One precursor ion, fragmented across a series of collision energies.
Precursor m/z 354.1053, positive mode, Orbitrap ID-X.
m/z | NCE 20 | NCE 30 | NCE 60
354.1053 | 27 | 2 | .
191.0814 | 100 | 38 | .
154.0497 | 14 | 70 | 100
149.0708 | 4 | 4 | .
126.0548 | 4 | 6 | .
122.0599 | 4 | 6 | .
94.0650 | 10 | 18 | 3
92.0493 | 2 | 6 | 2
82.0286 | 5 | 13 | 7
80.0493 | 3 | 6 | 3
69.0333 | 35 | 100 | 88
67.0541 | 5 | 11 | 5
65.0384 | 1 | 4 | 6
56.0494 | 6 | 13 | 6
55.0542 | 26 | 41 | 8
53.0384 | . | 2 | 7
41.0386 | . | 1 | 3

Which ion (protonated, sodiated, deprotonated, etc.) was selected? [M+H]+
Assigned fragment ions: 191.0814 C10H11N2O2+, 94.0650 C6H8N+, 82.0286 C4H4NO+, 69.0333 C4H5O+, 56.0494 C3H6N+
Formula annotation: C16H14F3N3O3
Proposed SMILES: O=C(c1cc(C2CC2)on1)N1CC(Oc2ccnc(C(F)(F)F)c2)C1
